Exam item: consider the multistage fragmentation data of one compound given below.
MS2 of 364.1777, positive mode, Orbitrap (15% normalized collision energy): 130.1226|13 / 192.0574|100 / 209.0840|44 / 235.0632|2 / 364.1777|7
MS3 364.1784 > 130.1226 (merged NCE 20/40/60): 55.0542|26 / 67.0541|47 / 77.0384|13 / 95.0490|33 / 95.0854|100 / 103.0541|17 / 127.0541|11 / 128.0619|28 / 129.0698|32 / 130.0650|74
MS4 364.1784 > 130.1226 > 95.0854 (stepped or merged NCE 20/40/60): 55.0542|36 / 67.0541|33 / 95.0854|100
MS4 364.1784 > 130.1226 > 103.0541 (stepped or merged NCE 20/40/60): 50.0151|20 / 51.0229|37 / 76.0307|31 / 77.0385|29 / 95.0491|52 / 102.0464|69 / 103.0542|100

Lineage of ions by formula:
C19H27ClN3O2+ -(C12H11ClN2O)-> C7H16NO+ -(H5NO)-> C7H11+
1. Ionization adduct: [M+H]+
2. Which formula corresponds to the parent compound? C19H26ClN3O2
3. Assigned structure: Cn1cc(CCNC(=O)NC2CCC(CO)CC2)c2ccc(Cl)cc21
